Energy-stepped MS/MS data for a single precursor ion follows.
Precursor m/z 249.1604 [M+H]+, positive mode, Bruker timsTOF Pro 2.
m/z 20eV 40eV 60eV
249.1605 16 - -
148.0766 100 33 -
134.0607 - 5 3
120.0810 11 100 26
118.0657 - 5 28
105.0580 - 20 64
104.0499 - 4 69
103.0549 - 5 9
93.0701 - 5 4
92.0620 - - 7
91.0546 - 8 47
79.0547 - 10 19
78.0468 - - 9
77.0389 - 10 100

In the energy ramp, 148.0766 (C9H10NO+) starts as the base peak and 77.0389 (C6H5+) ends as it.
Fragments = 148.0766 C9H10NO+, 120.0810 C8H10N+, 118.0657 C8H8N+, 105.0580 C7H7N+, 104.0499 C7H6N+, 91.0546 C7H7+, 79.0547 C6H7+, 77.0389 C6H5+
Formula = C14H20N2O2
Smiles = CN(C)c1cccc(C(=O)NCC2CCCO2)c1
Name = 3-(dimethylamino)-N-[(oxolan-2-yl)methyl]benzamide
